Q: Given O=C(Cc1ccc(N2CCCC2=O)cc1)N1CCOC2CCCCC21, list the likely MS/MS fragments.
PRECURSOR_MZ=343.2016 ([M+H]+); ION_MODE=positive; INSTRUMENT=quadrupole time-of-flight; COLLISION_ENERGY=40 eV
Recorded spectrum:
81.070|4 106.065|4 124.113|2 131.086|4 142.123|55 174.092|100 202.087|13 245.130|2 246.113|4 343.202|2
